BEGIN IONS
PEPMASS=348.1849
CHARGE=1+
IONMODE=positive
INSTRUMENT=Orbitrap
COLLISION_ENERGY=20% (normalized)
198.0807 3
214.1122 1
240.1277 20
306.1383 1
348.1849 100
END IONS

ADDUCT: [M+H]+
CANDIDATE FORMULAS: C17H25N5OS (-1.0 ppm), C14H23F2N5O3 (+2.1 ppm), C9H24ClF2N9O (+4.6 ppm); 17 CHNOPSFCl formulas within 5 ppm
FORMULA: C17H25N5OS
FRAGMENTS: 240.1277 C10H18N5S+, 198.0807 C7H12N5S+
GROUPS: thioether, benzene ring
SMILES: CCNc1nc(NC(C)C)nc(SCCOc2ccc(C)cc2)n1
